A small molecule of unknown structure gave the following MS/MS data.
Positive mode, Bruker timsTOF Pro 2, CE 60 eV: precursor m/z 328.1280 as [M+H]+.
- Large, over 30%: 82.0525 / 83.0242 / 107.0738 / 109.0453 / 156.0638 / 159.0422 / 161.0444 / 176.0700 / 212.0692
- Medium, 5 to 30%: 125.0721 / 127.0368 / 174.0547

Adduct [M+H]+ -> M = 328.1280 - 1.0073 = 327.1207 Da
Elemental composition C15H16F3N3O2 (+3.9 ppm, RDBE 8), picked from 51 formulas within 10 ppm.
Formulas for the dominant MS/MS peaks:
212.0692 C11H9F3N+, loss of C4H8N2O2
161.0444 C7H6F3N+, loss of C8H11N2O2
159.0422 C8H6F3+, loss of C7H11N3O2
83.0242 C3H3N2O+, loss of C12H14F3NO
82.0525 C4H6N2+, loss of C11H11F3NO2
Annotation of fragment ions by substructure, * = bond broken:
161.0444 *Nc1ccc(*)c(C(F)(F)F)c1
159.0422 *c1ccc(C)c(C(F)(F)F)c1
83.0242 *c1nc(C)no1
Final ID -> Cc1noc(CCCC(=O)Nc2ccc(C)c(C(F)(F)F)c2)n1 | C15H16F3N3O2
